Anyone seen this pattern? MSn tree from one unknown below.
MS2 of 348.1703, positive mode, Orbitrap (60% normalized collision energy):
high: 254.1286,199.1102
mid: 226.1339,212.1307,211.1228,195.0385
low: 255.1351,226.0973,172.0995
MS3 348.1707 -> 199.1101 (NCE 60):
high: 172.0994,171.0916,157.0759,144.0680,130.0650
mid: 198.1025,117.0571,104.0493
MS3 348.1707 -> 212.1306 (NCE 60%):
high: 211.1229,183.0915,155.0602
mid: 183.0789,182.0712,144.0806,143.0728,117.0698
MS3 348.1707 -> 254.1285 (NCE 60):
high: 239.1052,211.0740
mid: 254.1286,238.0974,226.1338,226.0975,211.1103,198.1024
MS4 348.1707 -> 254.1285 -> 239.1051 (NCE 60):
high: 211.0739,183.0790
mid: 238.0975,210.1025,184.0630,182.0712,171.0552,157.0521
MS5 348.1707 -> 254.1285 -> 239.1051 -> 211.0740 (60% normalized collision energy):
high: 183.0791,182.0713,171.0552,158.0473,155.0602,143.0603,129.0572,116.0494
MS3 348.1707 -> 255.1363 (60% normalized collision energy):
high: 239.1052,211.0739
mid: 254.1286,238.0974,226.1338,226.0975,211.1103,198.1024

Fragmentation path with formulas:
C21H22N3O2+ -(C9H9O2)-> C12H13N3+
C21H22N3O2+ -(C6H6O)-> C15H16N3O+ -(CH3)-> C14H13N3O+ -(C2H4)-> C12H9N3O+
C21H22N3O2+ -(C6H5O)-> C15H17N3O+
Adduct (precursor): [M+H]+
Composition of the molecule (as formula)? C21H21N3O2
Which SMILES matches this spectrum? O(c1ccccc1)C(C)C(=O)Nc1cccc(-c2cnc3n2CCC3)c1
